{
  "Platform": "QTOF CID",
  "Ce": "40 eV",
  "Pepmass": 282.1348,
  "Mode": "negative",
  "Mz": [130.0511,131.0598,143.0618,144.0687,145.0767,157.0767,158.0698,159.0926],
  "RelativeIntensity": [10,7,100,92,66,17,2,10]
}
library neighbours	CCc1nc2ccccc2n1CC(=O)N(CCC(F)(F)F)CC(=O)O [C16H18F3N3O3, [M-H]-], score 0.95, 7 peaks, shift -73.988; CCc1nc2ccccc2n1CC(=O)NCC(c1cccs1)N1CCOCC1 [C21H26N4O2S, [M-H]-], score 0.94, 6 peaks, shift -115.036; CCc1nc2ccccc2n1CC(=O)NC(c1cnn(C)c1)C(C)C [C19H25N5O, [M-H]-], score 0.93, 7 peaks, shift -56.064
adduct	[M-H]-
neutral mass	283.1433
formula	C15H17N5O
precursor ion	C15H16N5O-
smiles	Cn1cc(NC(=O)Cn2c(CC)nc3ccccc32)cn1
